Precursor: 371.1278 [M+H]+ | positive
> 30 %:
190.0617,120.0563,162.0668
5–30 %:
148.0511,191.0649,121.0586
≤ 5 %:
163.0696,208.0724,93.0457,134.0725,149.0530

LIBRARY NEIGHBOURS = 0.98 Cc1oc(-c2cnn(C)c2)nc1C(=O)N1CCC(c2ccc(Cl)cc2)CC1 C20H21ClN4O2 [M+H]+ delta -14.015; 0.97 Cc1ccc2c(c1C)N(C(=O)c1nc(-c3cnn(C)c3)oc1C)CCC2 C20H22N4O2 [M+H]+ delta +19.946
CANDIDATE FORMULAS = C14H16F2N6O4 (+1.1 ppm), C19H19ClN4O2 (+2.4 ppm), C12H22N2O11 (-5.0 ppm), C12H24ClN4O5P (+8.8 ppm); 120 CHNOPSFCl formulas within 10 ppm
FORMULA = C19H19ClN4O2
FRAGMENTS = 190.0617 C9H8N3O2+; 162.0668 C8H8N3O+; 148.0511 C7H6N3O+; 120.0563 C6H6N3+
SMILES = CC1(C)CN(C(=O)c2nc(-c3cnn(C)c3)oc2C)c2cccc(Cl)c21
INSTRUMENT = Bruker timsTOF Pro 2
COLLISION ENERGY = 40 eV
CCS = 190.8
